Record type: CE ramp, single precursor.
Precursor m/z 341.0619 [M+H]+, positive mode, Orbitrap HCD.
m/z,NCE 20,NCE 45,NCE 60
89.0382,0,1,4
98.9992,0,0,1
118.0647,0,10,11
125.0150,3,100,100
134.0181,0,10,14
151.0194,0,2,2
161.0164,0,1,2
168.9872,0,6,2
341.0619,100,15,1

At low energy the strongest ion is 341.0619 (C17H14ClN4S+), but at high energy 125.0150 (C7H6Cl+) outgrows it.
FRAGMENTS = 125.0150 C7H6Cl+
FORMULA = C17H13ClN4S
SMILES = n12nc(Cc3cccc(Cl)c3)sc1nnc2-c1ccc(C)cc1
